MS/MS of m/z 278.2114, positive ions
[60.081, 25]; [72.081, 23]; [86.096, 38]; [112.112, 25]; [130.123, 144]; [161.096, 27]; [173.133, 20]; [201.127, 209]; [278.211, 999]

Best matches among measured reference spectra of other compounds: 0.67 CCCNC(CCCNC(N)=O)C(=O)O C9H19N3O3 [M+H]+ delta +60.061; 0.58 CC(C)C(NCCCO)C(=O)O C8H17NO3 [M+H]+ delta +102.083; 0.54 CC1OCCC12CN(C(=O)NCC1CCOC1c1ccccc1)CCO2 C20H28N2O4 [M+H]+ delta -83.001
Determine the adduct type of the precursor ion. [M+H]+
Exact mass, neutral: 277.2042
MolecularFormula: C17H27NO2
Formula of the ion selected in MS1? C17H28NO2+
Annotated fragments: 201.127 C14H17O+, 130.123 C7H16NO+, 86.096 C5H12N+
Which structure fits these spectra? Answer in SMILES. Cc1ccc(OCC(O)C(C)NC(C)C)c2c1CCC2
Chemical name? Zenidolol
Which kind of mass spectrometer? Orbitrap ID-X
CE: 20% (normalized)
